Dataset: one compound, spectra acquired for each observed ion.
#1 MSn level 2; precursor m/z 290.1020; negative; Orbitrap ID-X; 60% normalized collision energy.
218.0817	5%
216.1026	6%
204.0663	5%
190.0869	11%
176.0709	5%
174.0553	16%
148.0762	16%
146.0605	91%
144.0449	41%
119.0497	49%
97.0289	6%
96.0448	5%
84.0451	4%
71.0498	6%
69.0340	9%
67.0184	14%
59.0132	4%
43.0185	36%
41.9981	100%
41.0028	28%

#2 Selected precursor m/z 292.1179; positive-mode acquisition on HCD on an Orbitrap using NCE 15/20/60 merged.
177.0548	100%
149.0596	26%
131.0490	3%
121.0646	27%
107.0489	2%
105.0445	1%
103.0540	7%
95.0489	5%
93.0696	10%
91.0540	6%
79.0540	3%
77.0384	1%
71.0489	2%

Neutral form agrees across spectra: 291.1093 from 290.1020 as [M-H]-; 291.1106 from 292.1179 as [M+H]+.
Give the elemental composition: C15H17NO5
Note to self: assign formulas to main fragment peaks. from the [M+H]+ precursor, 177.0548 C10H9O3+, 149.0596 C9H9O2+, 121.0646 C8H9O+, 103.0540 C8H7+, 93.0696 C7H9+
Translate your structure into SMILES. O=C(NC(C(=O)O)c1ccc2c(c1)CCO2)C1CCCO1
